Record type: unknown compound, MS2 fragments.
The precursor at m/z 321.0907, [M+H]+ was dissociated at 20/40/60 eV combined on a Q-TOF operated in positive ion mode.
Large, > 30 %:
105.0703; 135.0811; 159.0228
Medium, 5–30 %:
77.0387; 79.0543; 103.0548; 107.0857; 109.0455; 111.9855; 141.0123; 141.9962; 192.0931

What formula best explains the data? C15H16N2O4S. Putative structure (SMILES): OC(=O)c1csc(CNC(=O)Cc2cc(C)ccc2OC)n1.
